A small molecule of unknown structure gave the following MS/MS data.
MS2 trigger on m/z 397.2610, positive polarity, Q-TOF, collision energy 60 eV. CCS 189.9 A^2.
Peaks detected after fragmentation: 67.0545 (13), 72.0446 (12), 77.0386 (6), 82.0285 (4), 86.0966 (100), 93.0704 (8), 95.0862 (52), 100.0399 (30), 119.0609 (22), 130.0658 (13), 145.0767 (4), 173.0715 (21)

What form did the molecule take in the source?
[M+H]+
Determine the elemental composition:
C23H32N4O2
Write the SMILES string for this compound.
O=C(CCc1nc(-c2ccccc2)no1)NCC1(N2CCCCC2)CCCCC1
Q: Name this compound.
3-(3-phenyl-1,2,4-oxadiazol-5-yl)-N-{[1-(piperidin-1-yl)cyclohexyl]methyl}propanamide
